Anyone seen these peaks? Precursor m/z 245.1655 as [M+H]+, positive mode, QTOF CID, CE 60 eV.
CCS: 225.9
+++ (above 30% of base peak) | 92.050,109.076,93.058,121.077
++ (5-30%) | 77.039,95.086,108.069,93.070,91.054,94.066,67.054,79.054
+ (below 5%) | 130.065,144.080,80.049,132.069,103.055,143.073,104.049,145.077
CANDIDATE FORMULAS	C15H20N2O (+2.7 ppm), C13H25O2P (-4.1 ppm), C14H25ClO (-4.8 ppm), C10H20F4N2 (+8.0 ppm), C8H17FN8 (+9.0 ppm); 6 CHNOPSFCl formulas within 10 ppm
FORMULA	C15H20N2O
PRECURSOR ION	C15H21N2O+
FRAGMENTS	121.077 C7H9N2+, 109.076 C6H9N2+, 93.058 C6H7N+, 92.050 C6H6N+, 77.039 C6H5+
RDBE	7
SMILES	CC(=O)Nc1cccc(NC2CCCC3CC32)c1
NAME	N-(3-{[(1R,6S)-bicyclo[4.1.0]heptan-2-yl]amino}phenyl)acetamide
